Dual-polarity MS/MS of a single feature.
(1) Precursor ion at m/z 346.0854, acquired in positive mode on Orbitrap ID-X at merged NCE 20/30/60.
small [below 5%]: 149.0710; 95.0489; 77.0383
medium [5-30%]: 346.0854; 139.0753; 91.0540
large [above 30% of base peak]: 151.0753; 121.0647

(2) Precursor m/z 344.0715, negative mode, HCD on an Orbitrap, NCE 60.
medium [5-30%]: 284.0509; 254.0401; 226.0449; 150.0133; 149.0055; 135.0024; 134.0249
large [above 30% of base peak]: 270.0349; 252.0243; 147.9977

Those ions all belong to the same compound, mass 345.0781 from 346.0854 as [M+H]+, 345.0788 from 344.0715 as [M-H]-.
Neutral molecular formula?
C16H15N3O4S
Product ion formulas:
from the [M+H]+ precursor, 151.0753 C9H11O2+, 139.0753 C8H11O2+, 121.0647 C8H9O+, 91.0540 C7H7+
Predicted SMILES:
COc1ccc(CNc2ncnc3c(C(=O)O)csc23)c(OC)c1
